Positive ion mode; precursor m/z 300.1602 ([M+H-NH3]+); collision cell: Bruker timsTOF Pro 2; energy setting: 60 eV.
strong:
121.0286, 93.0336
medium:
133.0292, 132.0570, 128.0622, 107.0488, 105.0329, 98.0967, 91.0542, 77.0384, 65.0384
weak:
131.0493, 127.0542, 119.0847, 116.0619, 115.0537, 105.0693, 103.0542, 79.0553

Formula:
C18H24N2O3
Please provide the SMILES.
c1cccc(OCC2CC2)c1C(=O)N(C)C1(C(N)=O)CCCC1
